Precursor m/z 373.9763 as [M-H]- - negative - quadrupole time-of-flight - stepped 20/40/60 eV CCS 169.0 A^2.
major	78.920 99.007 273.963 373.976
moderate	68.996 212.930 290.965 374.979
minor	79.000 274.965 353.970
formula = C13H9BrF3N3O2
smiles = O=C(Nc1cc(Br)cnc1OCC(F)(F)F)c1ccncc1
